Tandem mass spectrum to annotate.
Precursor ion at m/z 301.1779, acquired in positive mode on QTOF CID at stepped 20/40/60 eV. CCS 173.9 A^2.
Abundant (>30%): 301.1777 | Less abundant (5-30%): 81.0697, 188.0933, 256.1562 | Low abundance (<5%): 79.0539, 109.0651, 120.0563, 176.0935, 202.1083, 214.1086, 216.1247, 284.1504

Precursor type [M+H]+; M(neutral) = 301.1779 - 1.0073 = 300.1706 Da.
Mass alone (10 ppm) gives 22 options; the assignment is C15H20N6O, error +2.5 ppm, RDBE 9.
Given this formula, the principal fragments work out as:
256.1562 C14H18N5+, loss of formamide (or NH3 + CO) (CH3NO)
202.1083 C10H12N5+, loss of C5H9NO
188.0933 C9H10N5+, loss of C6H11NO
81.0697 C6H9+, loss of C9H12N6O
79.0539 C6H7+, loss of C9H14N6O
Structural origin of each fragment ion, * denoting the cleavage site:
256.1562 *C1CCC(C)N(c2cncc(-n3ccnc3C)n2)C1
202.1083 *C(C)N(*)c1cncc(-n2ccnc2C)n1
188.0933 *CN(*)c1cncc(-n2ccnc2C)n1
Conclusion: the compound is Cc1nccn1-c1cncc(N2CC(C(N)=O)CCC2C)n1, formula C15H20N6O.
